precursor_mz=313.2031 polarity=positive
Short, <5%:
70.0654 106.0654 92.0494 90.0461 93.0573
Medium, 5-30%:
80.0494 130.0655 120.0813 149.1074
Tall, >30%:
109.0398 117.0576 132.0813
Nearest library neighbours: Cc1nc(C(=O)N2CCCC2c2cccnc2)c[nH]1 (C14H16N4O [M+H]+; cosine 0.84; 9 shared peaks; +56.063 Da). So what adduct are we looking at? [M+H]+. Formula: C18H24N4O. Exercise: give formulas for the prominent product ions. 132.0813 C9H10N+, 130.0655 C9H8N+, 117.0576 C8H7N+, 109.0398 C5H5N2O+, 80.0494 C5H6N+. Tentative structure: Cc1cc(C(=O)N2CCCC2c2ccccn2)nn1C(C)(C)C. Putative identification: 2-[1-(1-tert-butyl-5-methyl-1H-pyrazole-3-carbonyl)pyrrolidin-2-yl]pyridine. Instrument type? Bruker timsTOF Pro 2. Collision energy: 60 eV. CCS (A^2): 178.8.
